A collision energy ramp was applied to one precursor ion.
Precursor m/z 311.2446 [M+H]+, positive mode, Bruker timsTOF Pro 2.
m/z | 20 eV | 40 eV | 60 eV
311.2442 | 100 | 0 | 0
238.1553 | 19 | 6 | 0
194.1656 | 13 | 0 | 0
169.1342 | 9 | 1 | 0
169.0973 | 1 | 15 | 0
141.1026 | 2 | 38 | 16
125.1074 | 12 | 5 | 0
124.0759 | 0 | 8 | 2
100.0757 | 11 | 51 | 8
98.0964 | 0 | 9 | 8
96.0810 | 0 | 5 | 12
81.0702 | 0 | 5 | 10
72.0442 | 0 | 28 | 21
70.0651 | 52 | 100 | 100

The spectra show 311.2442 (C16H31N4O2+) as the strongest signal at low energy, with 70.0651 (C4H8N+) taking its place at high energy.
1. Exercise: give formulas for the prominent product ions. 238.1553 C12H20N3O2+; 194.1656 C11H20N3+; 169.0973 C8H13N2O2+; 141.1026 C7H13N2O+; 125.1074 C7H13N2+; 100.0757 C5H10NO+; 96.0810 C6H10N+; 72.0442 C3H6NO+
2. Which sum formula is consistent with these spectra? C16H30N4O2
3. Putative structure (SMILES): CCN(CC)C(=O)N1CCCC(CNC(=O)C2CCCN2)C1
4. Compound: N,N-diethyl-3-{[(pyrrolidin-2-yl)formamido]methyl}piperidine-1-carboxamide
